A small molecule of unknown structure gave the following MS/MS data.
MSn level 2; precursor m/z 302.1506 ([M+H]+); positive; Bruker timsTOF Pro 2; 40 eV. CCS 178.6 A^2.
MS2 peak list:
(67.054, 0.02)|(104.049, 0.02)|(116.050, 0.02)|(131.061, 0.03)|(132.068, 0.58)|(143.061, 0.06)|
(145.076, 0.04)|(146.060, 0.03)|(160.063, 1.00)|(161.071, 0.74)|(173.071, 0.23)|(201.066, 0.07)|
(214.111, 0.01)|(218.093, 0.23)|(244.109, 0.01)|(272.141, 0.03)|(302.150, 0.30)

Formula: C16H19N3O3
Smiles: O=C(COc1cccc(-n2ccnc2)c1)NC1CCOCC1
